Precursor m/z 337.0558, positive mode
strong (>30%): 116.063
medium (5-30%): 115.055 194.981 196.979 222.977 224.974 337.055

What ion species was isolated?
[M+H]+
Proposed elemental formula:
C15H17BrN2O2
Molecular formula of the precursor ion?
C15H18BrN2O2+
Give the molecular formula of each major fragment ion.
222.977 C10H8BrO+; 116.063 C9H8+; 115.055 C9H7+
Give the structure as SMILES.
NC(=O)C1CCN(C(=O)C2(c3cccc(Br)c3)CC2)C1
Which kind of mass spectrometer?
Bruker timsTOF Pro 2
CE:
stepped 20/40/60 eV
Collision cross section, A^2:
168.8
